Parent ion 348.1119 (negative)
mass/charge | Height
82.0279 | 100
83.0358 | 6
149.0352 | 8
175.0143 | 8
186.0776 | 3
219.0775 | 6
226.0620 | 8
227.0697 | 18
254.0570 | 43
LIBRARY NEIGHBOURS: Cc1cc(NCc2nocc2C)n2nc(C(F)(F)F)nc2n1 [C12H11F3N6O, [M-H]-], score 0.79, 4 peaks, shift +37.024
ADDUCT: [M+Cl]-
NEUTRAL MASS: 313.1426
CANDIDATE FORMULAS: C17H19N3O3 (-0.5 ppm), C14H23ClF3NO (+1.5 ppm), C13H23F3NO2P (+2.1 ppm); 17 CHNOPSFCl formulas within 5 ppm
FORMULA: C17H19N3O3
INSTRUMENT: Orbitrap ID-X
COLLISION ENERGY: NCE 60
